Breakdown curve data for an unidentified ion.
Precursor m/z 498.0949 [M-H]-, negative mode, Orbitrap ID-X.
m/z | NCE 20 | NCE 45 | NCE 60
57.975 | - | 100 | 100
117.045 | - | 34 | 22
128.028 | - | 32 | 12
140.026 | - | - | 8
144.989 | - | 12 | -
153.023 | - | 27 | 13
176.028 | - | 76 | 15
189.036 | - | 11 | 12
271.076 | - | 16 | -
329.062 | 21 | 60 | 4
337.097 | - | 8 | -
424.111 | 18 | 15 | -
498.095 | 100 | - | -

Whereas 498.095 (C22H21ClN7OS2-) is the most intense fragment under gentle conditions, 57.975 (CNS-) prevails under harsh ones.
Q: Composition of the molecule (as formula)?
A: C22H22ClN7OS2
Q: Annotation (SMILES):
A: CCc1nnc(NC(=O)CSc2nnc(CNc3ccc(C)c(Cl)c3)n2-c2ccccc2)s1
